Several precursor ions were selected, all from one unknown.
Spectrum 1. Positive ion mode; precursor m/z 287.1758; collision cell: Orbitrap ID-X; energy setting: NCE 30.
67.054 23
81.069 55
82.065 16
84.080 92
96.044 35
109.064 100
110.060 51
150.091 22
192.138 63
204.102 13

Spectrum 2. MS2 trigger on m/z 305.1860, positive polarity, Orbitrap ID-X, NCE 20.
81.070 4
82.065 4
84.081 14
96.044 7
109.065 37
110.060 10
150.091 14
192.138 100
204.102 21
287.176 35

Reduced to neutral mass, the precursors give 304.1791 from 287.1758 as [M+H-H2O]+, 304.1787 from 305.1860 as [M+H]+.
formula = C17H24N2O3
fragments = from the [M+H-H2O]+ precursor, 192.138 C12H18NO+, 110.060 C6H8NO+, 109.064 C7H9O+, 84.080 C5H10N+, 81.069 C6H9+
smiles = CC(O)(CC(=O)N1CCC(Oc2ccccn2)CC1)C1CC1
name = 3-cyclopropyl-3-hydroxy-1-[4-(pyridin-2-yloxy)piperidin-1-yl]butan-1-one
